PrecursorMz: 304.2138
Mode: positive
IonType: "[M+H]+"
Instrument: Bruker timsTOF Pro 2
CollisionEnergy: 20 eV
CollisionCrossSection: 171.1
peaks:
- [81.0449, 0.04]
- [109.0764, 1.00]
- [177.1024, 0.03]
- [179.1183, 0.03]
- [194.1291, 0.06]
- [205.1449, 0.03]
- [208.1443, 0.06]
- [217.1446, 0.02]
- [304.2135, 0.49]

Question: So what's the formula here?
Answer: C16H25N5O
Question: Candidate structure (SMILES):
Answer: CCn1cc(CNC2CCCOC2c2nccn2CC)cn1
